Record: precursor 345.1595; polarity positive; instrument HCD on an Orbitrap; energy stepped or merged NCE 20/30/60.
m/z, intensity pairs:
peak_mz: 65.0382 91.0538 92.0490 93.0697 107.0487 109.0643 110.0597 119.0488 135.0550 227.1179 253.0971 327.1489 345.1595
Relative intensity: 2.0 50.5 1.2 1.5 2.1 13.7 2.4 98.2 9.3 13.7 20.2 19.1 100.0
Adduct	[M+H]+
Neutral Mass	344.1525
Formula	C22H20N2O2
Smiles	Cc1ccccc1C(=O)Nc1cccc(NC(=O)Cc2ccccc2)c1
